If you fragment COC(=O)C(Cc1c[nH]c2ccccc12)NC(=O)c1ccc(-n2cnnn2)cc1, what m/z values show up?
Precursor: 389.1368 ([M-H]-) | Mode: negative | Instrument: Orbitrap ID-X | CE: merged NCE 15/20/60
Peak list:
m/e:
90.034,116.037,117.045,129.045,142.040,145.039,155.048,156.055,170.035,171.042,172.050,200.045,228.051,232.071,260.077,361.128
I(rel):
7,14,45,5,7,15,17,13,6,6,31,30,15,9,100,45
assignment:
C6H4N-,-,-,-,-,-,-,-,-,-,-,-,C10H6N5O2-,-,C11H10N5O3-,-
